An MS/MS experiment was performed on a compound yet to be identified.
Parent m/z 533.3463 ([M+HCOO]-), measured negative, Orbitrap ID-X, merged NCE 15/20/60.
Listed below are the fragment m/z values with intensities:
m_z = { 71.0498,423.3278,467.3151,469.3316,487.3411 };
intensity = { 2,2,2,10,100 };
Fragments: 487.3411 C30H47O5-; 469.3316 C30H45O4-
Formula: C30H48O5
Np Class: Terpenoids; Triterpenoids; Ursane and Taraxastane triterpenoids
Groups: carboxylic acid; alcohol
Smiles: CC1CCC2(C(=O)O)CCC3(C)C(=CCC4C5(C)CC(O)C(O)C(C)(C)C5CCC43C)C2C1(C)O
Name: Tormentic acid
Reported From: Eriobotrya japonica, Musanga cecropioides, Perilla frutescens and 49 more
